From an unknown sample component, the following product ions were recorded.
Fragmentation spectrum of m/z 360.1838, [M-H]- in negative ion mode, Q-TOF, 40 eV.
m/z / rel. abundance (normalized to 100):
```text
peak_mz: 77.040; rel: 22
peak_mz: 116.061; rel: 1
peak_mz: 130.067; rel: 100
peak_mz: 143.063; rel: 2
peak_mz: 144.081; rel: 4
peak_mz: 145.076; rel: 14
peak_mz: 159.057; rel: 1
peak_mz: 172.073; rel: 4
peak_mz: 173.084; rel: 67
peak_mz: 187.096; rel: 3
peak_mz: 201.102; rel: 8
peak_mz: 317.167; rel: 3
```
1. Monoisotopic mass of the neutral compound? 361.1903
2. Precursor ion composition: C21H22N5O-
3. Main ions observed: 173.084 C9H9N4-, 172.073 C9H8N4-, 144.081 C10H10N-, 130.067 C9H8N-, 77.040 C6H5-
4. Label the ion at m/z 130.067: C9H8N-
5. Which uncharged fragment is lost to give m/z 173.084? C12H13NO
6. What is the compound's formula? C21H23N5O
7. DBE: 13
8. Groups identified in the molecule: amide, benzene ring
9. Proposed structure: n1nc(Cc2ccc(C)cc2)nn1CC(=O)NC(c1ccccc1)C1CC1
10. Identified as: N-[cyclopropyl(phenyl)methyl]-2-{5-[(4-methylphenyl)methyl]-2H-1,2,3,4-tetrazol-2-yl}acetamide
